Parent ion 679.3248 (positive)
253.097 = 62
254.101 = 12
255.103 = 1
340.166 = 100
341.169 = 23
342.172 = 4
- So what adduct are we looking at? [2M+H]+
- What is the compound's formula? C19H21N3O3
- Give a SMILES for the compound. Cc1ccc(C(=O)N2CCOCC2)cc1NC(=O)c1cnccc1C
- Instrument: Bruker timsTOF Pro 2
- CE: 40 eV
- Collision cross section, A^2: 261.5
